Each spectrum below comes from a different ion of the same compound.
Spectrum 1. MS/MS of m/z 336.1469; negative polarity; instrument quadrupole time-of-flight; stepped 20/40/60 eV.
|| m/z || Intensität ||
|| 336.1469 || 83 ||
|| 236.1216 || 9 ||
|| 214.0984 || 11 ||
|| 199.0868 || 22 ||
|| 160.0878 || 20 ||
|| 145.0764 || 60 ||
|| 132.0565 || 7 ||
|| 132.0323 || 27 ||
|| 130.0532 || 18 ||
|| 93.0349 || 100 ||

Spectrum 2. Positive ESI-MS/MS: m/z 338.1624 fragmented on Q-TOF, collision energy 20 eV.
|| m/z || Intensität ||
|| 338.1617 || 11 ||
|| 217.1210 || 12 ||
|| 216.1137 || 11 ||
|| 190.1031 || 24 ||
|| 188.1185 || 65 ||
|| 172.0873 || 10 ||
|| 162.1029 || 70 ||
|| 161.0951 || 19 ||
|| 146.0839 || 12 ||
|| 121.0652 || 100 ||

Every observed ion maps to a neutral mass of 337.1542 from 336.1469 as [M-H]-, 337.1551 from 338.1624 as [M+H]+.
{"formula": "C18H19N5O2", "fragments": "from the [M+H]+ precursor, 121.0652 C8H9O+", "smiles": "CCc1nnnn1-c1ccccc1NC(=O)C(C)Oc1ccccc1", "name": "N-[2-(5-ethyl-1H-1,2,3,4-tetrazol-1-yl)phenyl]-2-phenoxypropanamide"}
